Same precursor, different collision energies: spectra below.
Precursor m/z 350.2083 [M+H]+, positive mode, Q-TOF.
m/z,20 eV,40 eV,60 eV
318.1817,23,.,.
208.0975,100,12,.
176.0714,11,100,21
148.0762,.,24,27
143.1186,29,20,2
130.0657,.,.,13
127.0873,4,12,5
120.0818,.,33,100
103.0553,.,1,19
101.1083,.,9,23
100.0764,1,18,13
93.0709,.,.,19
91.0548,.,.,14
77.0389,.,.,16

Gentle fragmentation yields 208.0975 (C11H14NO3+) as the main ion, while stronger fragmentation makes 120.0818 (C8H10N+) the main ion.
1. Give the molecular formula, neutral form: C18H27N3O4
2. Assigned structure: CCCc1c(C(=O)N2CCCN(C(C)=O)CC2)[nH]c(C)c1C(=O)OC
